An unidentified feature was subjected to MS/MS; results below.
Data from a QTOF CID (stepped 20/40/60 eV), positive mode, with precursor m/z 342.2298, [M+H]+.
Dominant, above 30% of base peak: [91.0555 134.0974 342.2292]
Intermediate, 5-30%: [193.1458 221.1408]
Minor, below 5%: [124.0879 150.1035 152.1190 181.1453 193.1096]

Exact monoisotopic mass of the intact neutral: 341.2216
Precursor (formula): C19H28N5O+
Propose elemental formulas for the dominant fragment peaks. 221.1408 C11H17N4O+; 193.1458 C10H17N4+; 134.0974 C9H12N+; 91.0555 C7H7+
Q: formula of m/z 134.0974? C9H12N+
Fragment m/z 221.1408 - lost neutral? C8H11N
Key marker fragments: 91.0555 = benzyl/tropylium
Proposed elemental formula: C19H27N5O
Calc. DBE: 9
Substructure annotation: amide; tertiary amine; benzene ring; piperidine
Structure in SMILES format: CCn1cnnc1C1CCCN(C(=O)CN(C)Cc2ccccc2)C1
